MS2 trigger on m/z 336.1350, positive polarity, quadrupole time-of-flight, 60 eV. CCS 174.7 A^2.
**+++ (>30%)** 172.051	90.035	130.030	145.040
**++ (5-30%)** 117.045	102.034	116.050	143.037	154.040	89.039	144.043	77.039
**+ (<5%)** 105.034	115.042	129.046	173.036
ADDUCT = [M+H]+
NEUTRAL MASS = 335.1270
FORMULA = C19H17N3O3
PRECURSOR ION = C19H18N3O3+
FRAGMENTS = 172.051 C9H6N3O+; 130.030 C8H4NO+; 90.035 C6H4N+
SMILES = N1(C(=O)c2n[nH]c(=O)c3ccccc23)Cc2ccccc2OCC1C
